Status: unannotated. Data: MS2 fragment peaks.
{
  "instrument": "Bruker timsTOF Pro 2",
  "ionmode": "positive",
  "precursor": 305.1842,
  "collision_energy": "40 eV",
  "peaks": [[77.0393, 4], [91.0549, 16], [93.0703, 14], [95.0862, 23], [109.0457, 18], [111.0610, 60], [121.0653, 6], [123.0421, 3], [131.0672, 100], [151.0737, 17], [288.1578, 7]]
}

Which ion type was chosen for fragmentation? [M+H]+. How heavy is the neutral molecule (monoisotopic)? 304.1762. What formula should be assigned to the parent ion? C15H24F3N2O+. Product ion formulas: 131.0672 C7H9F2+, 111.0610 C7H8F+, 95.0862 C7H11+. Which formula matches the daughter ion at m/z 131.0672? C7H9F2+. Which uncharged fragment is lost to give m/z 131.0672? C8H15FN2O. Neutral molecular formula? C15H23F3N2O. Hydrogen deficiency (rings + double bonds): 4. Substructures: amide, primary amine, trifluoromethyl. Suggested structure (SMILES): NC1CC2CC(C(=O)NCC3(C(F)(F)F)CCCC3)CC12. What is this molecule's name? 6-amino-N-{[1-(trifluoromethyl)cyclopentyl]methyl}bicyclo[3.2.0]heptane-3-carboxamide.
